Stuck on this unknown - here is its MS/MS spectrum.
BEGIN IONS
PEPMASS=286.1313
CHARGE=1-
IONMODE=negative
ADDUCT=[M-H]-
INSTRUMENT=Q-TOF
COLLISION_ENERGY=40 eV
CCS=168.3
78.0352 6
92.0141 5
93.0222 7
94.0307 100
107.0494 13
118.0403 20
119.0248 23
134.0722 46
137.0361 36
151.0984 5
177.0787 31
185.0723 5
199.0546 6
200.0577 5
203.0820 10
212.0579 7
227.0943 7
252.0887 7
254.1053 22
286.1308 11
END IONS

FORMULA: C14H17N5O2
SMILES: COc1ncccc1C(=O)N1CCCCC1c1nc[nH]n1
